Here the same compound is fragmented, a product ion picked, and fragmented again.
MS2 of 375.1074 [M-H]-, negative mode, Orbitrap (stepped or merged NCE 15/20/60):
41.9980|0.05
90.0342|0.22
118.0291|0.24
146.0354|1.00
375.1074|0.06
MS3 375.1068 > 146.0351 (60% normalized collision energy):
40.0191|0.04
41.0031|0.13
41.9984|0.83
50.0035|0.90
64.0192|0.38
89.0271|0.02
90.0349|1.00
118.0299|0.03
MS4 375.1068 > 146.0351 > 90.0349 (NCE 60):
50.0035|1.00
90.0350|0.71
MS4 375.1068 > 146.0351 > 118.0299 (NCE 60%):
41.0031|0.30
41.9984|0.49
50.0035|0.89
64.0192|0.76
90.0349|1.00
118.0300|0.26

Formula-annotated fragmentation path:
C18H14F3N4O2- -(C11H9N4O2)-> C7H5F3-
Q: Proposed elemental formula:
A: C18H15F3N4O2
Q: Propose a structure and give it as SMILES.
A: O=C(CCCn1nnc2ccccc2c1=O)Nc1ccc(C(F)(F)F)cc1
